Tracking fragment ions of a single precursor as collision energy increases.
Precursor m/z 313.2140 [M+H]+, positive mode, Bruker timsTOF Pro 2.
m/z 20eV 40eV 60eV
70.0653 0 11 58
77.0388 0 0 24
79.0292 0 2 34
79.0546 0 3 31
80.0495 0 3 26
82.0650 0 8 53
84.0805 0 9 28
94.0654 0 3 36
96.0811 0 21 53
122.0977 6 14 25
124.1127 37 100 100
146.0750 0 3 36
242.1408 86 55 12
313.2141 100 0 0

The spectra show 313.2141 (C17H25N6+) as the strongest signal at low energy, with 124.1127 (C8H14N+) taking its place at high energy.
Anyone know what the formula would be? C17H24N6
Any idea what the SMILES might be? Cc1cc(C)n(-c2ccc(NC3CCN(C4CC4)CC3)nn2)n1
